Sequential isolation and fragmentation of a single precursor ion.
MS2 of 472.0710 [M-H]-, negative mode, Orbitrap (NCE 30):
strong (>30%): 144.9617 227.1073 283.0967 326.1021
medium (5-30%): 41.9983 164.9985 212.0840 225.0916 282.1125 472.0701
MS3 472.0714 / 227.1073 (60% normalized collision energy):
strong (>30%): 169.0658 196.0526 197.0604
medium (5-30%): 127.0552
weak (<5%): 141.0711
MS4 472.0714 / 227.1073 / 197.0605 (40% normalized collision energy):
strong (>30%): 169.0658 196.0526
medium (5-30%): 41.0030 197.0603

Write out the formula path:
C24H20Cl2NO5-, minus C9H5Cl2NO3 gives C15H15O2-, minus C2H6 gives C13H9O2-
Formula: C24H21Cl2NO5
Class: Carboxylic acids and derivatives / Amino acids, peptides, and analogues
Smiles: COc1cccc(OC)c1-c1ccc(CC(NC(=O)c2c(Cl)cccc2Cl)C(=O)O)cc1
